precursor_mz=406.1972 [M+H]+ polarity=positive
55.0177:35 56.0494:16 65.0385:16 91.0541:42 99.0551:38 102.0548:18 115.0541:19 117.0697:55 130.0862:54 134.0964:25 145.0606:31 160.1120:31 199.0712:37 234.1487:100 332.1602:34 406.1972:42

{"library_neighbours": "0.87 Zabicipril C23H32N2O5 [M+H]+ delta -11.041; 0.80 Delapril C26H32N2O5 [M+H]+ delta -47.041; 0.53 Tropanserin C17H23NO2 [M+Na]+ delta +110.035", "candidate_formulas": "C20H27N3O6 (-0.2 ppm), C16H31F4N3S2 (+0.9 ppm), C16H31F3NO5P (+1.8 ppm), C21H28FN3O2S (+3.2 ppm); 49 CHNOPSFCl formulas within 5 ppm", "formula": "C20H27N3O6", "diagnostic_ions": "91.0541 = benzyl/tropylium", "smiles": "CCOC(=O)C(CCc1ccccc1)NC(C)C(=O)N1C(=O)N(C)CC1C(=O)O", "name": "imidapril", "instrument": "Orbitrap ID-X, MSn scans merged into one pseudo-MS2", "collision_energy": "NCE 20/30/40/60 merged"}
